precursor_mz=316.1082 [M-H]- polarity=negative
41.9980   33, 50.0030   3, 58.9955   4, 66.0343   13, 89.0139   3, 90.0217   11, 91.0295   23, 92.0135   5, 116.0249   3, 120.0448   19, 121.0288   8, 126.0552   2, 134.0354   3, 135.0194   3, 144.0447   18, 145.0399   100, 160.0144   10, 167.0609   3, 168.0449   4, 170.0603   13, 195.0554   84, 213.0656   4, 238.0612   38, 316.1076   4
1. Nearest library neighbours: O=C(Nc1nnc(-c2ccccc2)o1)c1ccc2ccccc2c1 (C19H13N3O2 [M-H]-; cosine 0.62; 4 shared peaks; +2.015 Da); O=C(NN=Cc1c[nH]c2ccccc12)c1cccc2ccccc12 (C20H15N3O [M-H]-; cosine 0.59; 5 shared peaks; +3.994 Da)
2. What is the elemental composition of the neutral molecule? C19H15N3O2
3. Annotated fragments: 238.0612 C13H8N3O2-, 195.0554 C12H7N2O-, 120.0448 C7H6NO-, 91.0295 C5H3N2-, 41.9980 CNO-
4. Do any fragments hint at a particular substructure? 41.9980 = cyanate
5. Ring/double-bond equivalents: 14
6. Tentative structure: O=C(Nc1cccc(NC(=O)c2ccccc2)n1)c1ccccc1
7. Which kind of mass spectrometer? Orbitrap ID-X
8. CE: NCE 60
